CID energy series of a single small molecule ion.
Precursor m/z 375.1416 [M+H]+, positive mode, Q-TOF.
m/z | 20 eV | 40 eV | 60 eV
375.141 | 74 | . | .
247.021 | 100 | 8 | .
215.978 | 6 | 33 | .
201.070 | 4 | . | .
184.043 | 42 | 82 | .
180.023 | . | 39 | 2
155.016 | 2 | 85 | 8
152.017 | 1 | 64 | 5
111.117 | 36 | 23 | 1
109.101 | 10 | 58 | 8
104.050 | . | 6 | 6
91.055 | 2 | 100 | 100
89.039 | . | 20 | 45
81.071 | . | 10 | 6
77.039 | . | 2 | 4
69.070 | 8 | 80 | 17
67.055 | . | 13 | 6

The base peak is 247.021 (C8H11N2O3S2+) when the collision energy is low and 91.055 (C7H7+) when it is high.
{"formula": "C16H26N2O4S2", "smiles": "CNS(=O)(=O)c1cccc(CNS(=O)(=O)CC2(C)CCCCC2)c1"}
